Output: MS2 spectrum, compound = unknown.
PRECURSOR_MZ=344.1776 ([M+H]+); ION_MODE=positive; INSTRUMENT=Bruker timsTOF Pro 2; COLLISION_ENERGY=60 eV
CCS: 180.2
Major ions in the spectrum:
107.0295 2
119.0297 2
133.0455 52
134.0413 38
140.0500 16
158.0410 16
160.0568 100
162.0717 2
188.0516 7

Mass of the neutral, [M+H]+ basis: 344.1776 - 1.0073 = 343.1703 Da
10 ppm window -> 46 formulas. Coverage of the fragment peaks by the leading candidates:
C12H22FN9S +0.1 ppm, 83%
C19H22FN3O2 +2.1 ppm, 100%
C12H19F2N9O +6.6 ppm, 90%
C14H20F3N7 -8.5 ppm, 90%
C17H21F4N3 +9.2 ppm, 83%
Result: C19H22FN3O2 explains the most MS/MS signal at +2.1 ppm, RDBE 10.
MS2 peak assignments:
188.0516 C11H7FNO+, loss of C8H16N2O
160.0568 C10H7FN+, loss of C9H16N2O2
158.0410 C10H5FN+, loss of C9H18N2O2
140.0500 C10H6N+, loss of C9H17FN2O2
The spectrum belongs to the C19H22FN3O2 compound CCCN1CC(CNC(=O)c2cc3ccc(F)cc3nc2C)CC1=O.
